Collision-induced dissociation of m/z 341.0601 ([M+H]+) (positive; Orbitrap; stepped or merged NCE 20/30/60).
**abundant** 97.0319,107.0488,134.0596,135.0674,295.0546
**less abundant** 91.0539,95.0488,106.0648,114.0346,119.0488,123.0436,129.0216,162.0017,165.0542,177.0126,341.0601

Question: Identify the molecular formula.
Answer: C14H13FN2O5S
Question: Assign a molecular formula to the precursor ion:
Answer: C14H14FN2O5S+
Question: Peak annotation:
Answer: 295.0546 C13H12FN2O3S+, 177.0126 C5H6FN2O2S+, 135.0674 C8H9NO+, 134.0596 C8H8NO+, 107.0488 C7H7O+, 106.0648 C7H8N+, 95.0488 C6H7O+, 91.0539 C7H7+
Question: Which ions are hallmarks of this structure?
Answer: 107.0488 = hydroxybenzyl, 91.0539 = benzyl/tropylium
Question: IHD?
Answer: 9
Question: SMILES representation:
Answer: O=C(O)C(Cc1ccc(O)cc1)NS(=O)(=O)c1cncc(F)c1
